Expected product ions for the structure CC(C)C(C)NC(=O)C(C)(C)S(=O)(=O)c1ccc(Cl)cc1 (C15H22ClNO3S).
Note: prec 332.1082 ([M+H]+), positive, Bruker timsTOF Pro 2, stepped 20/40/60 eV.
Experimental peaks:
128.144 (7)[C8H18N+]  130.973 (19)[C5H4ClS+]  153.047 (10)  158.967 (100)[C6H4ClOS+]  245.004 (27)[C10H10ClO3S+]  262.030 (57)[C10H13ClNO3S+]  263.028 (8)  332.109 (13)[C15H23ClNO3S+]
